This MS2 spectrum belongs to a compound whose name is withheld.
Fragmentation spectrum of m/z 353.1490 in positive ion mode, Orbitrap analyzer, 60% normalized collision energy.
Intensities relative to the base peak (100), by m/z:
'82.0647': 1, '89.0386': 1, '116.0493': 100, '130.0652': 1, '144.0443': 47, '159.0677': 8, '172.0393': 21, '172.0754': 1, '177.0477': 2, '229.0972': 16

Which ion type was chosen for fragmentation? [M+H]+. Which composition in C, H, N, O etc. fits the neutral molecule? C20H20N2O4. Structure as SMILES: COc1ccccc1OCCN(C)C(=O)c1cc(=O)[nH]c2ccccc12.
